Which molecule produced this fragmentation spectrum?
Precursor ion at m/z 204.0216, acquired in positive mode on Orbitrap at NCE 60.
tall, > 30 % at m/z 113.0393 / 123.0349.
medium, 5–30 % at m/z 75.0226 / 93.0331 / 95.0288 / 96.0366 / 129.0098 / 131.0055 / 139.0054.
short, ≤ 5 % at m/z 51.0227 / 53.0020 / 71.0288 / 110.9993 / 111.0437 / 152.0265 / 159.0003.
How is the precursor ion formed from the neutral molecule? [M+H]+
Molecular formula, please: C8H7ClFNO2
Which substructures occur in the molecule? carboxylic acid; primary amine; benzene ring; aryl fluoride; aryl chloride
2D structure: NC(C(=O)O)c1ccc(Cl)c(F)c1
Name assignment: 4-Chloro-3-fluoro-DL-phenylglycine
